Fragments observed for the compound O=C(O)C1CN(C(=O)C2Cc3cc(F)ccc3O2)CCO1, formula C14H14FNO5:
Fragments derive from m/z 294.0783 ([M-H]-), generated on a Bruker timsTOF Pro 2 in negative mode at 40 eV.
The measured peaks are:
130.0496:12[C5H8NO3-] 135.0252:41[C8H4FO-] 137.0398:43 147.0263:3[C9H4FO-] 148.0327:38[C9H5FO-] 149.0406:100[C9H6FO-] 162.0362:17[C9H5FNO-] 163.0193:17 168.0450:2[C11H6NO-] 176.0520:93[C10H7FNO-] 206.0618:79[C11H9FNO2-] 224.0738:4[C11H11FNO3-] 250.0867:4[C13H13FNO3-]
Collision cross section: 236.9
